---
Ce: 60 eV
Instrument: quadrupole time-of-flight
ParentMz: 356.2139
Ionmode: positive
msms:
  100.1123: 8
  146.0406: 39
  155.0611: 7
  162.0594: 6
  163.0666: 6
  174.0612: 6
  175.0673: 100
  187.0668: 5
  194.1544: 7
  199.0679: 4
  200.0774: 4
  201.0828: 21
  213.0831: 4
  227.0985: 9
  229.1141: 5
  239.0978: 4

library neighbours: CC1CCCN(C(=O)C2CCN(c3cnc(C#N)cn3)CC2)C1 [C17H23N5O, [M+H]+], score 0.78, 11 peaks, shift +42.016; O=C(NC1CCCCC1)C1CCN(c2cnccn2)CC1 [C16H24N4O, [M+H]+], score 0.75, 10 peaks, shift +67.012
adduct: [M+H]+
neutral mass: 355.2060
formula: C21H26FN3O
groups: amide, benzene ring, pyridine, piperidine, aryl fluoride
name: 7-fluoro-1-[4-(4-methylpiperidine-1-carbonyl)piperidin-1-yl]isoquinoline
smiles: CC1CCN(C(=O)C2CCN(c3nccc4ccc(F)cc34)CC2)CC1
